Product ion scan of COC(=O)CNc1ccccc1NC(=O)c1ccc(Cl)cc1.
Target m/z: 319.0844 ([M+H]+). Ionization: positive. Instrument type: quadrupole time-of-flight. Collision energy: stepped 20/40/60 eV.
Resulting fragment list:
intense (>30%): 111.000 [C6H4Cl+]	138.995 [C7H4ClO+]
moderate (5-30%): 75.023 [C6H3+]	259.063 [C14H12ClN2O+]	301.074 [C16H14ClN2O2+]	319.085 [C16H16ClN2O3+]
faint (<5%): 74.015 [C6H2+]	163.087 [C9H11N2O+]	206.084	241.053 [C14H10ClN2+]	287.058 [C15H12ClN2O2+]
